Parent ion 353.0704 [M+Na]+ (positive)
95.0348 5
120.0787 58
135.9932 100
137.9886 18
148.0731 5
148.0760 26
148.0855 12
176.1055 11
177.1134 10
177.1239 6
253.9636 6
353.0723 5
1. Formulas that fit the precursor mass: C11H13F2N6O2P (+1.9 ppm), C14H19ClN2O3S (+2.1 ppm), C12H18N4O3S2 (-2.6 ppm), C15H11F5N2O (+6.1 ppm), C17H12F6 (-9.5 ppm); 85 CHNOPSFCl formulas within 10 ppm
2. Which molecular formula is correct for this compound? C14H19ClN2O3S
3. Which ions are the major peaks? 148.0855 C8H13NaO+; 135.9932 C5H4ClNNa+; 120.0787 C6H11NNa+
4. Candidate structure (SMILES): CC(C(=O)NC1CCCCC1)S(=O)(=O)c1ncccc1Cl
5. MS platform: Bruker timsTOF Pro 2
6. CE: 40 eV
7. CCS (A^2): 179.0
